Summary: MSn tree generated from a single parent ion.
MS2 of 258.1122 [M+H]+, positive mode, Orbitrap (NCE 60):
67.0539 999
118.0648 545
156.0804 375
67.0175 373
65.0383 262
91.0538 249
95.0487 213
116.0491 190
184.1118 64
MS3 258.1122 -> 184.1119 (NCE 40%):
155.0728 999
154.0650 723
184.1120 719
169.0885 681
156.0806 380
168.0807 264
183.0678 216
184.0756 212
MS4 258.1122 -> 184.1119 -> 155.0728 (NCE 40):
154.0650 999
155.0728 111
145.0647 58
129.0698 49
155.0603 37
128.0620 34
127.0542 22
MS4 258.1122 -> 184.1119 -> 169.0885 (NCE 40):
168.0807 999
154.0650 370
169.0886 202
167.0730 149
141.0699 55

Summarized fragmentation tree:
C15H16NO3+ -(C2H2O3)-> C13H14N+ -(C2H5)-> C11H9N+
C15H16NO3+ -(C2H2O3)-> C13H14N+ -(CH3)-> C12H11N+
1. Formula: C15H15NO3
2. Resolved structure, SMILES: C1(C(=O)N2CC(C(=O)O)c3ccccc32)CC12CC2
